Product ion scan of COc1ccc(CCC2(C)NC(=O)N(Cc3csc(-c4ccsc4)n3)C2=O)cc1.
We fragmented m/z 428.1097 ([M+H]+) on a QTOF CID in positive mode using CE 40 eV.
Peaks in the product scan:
(428.1107,24)
(293.0286,3)
(222.9995,3)
(181.9903,9)
(179.9945,100)
(121.0653,23)
(110.0064,2)
(70.9952,3)
